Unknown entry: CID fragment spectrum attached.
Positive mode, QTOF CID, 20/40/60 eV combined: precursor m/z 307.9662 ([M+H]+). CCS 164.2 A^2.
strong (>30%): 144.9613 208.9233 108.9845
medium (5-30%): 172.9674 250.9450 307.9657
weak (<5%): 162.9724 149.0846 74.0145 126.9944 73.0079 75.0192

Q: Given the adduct [M+H]+, what is the neutral mass? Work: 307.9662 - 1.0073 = 306.9589 Da.
Mass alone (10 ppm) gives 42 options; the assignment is C9H7Cl2N3O3S, error +1.3 ppm, RDBE 7.
With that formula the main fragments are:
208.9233 C6H3Cl2O2S+, loss of C3H5N3O
144.9613 C6H3Cl2+, loss of C3H5N3O3S
108.9845 C6H2Cl+, loss of C3H6ClN3O3S
All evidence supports C9H7Cl2N3O3S with the connectivity Cc1nonc1NS(=O)(=O)c1cc(Cl)cc(Cl)c1.
